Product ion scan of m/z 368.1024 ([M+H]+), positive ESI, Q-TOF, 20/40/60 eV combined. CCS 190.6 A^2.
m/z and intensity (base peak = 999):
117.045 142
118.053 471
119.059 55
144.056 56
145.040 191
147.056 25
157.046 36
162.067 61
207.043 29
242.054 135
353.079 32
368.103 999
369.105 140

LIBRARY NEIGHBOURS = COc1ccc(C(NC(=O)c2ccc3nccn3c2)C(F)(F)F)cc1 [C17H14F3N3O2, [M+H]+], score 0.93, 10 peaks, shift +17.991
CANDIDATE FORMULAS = C17H13F4N3O2 (+2.0 ppm), C17H16F3N3OS (-4.1 ppm), C19H14FN3O4 (-4.7 ppm), C11H19Cl2N7O3 (+6.8 ppm), C9H21ClF2N5O4P (-9.9 ppm); 120 CHNOPSFCl formulas within 10 ppm
FORMULA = C17H13F4N3O2
FRAGMENTS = 145.040 C8H5N2O+; 118.053 C7H6N2+; 117.045 C7H5N2+
SMILES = c1cc(C(=O)NC(c2ccc(OC)c(F)c2)C(F)(F)F)cn2ccnc12
NAME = N-[(1R)-2,2,2-trifluoro-1-(3-fluoro-4-methoxyphenyl)ethyl]imidazo[1,2-a]pyridine-6-carboxamide
